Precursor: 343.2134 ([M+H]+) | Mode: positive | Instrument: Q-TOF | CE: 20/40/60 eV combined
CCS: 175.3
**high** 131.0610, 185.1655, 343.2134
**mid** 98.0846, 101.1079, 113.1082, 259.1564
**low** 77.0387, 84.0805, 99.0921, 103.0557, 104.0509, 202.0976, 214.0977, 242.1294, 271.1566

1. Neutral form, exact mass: 342.2056
2. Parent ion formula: C19H27N4O2+
3. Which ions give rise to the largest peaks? 185.1655 C10H21N2O+, 131.0610 C8H7N2+, 101.1079 C5H13N2+
4. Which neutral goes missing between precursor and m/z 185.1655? C9H6N2O
5. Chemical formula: C19H26N4O2
6. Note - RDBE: 9
7. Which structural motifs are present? amide; tertiary amine; benzene ring; piperazine; pyrazole
8. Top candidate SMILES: CC1CN(C2CCOCC2)CCN1C(=O)Cc1ccc2cn[nH]c2c1
